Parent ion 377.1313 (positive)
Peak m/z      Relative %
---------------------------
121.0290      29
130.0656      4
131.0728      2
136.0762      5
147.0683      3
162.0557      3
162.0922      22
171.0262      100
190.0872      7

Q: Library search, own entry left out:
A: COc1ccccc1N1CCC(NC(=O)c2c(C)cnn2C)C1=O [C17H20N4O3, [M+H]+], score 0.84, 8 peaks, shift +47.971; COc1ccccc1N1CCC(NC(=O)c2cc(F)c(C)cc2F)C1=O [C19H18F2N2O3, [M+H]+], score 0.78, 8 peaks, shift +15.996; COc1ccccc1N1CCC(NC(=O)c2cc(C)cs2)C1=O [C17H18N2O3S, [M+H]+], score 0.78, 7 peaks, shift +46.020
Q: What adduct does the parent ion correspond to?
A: [M+H]+
Q: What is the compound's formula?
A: C19H18F2N2O4
Q: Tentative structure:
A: COc1ccccc1N1CCC(NC(=O)c2ccc(OC(F)F)cc2)C1=O
Q: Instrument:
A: Bruker timsTOF Pro 2
Q: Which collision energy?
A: 40 eV
Q: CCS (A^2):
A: 190.1
